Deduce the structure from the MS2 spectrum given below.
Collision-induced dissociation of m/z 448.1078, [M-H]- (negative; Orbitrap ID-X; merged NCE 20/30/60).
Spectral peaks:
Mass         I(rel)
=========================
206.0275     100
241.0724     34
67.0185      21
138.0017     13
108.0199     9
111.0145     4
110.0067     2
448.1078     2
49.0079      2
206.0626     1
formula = C22H19N5O4S
smiles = Cc1cc(NC(=O)c2ccco2)sc1C(=O)NC(C(=O)Nc1cn[nH]c1)c1ccccc1
